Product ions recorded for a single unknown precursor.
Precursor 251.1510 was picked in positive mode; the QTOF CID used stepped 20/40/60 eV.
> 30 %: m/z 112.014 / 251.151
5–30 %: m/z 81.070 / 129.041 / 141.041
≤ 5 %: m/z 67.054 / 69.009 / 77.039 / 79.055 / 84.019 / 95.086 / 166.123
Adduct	[M+H]+
Neutral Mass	250.1430
Fragments	141.041 C4H5N4O2+; 129.041 C3H5N4O2+; 112.014 C3H2N3O2+; 81.070 C6H9+; 79.055 C6H7+
Formula	C12H18N4O2
Smiles	O=C(c1nc(=O)[nH][nH]1)N1CCC2(CCCCC2)C1
